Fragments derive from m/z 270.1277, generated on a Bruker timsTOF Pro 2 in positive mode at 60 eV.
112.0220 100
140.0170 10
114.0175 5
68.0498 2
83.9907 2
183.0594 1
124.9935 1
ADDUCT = [M+H]+
CANDIDATE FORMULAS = C12H19N3O2S (+2.3 ppm), C10H21FNO4P (+4.5 ppm), C14H17F2NO2 (-8.6 ppm); 18 CHNOPSFCl formulas within 10 ppm
FORMULA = C12H19N3O2S
SMILES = CCc1ncc(C(=O)NCCN2CCOCC2)s1
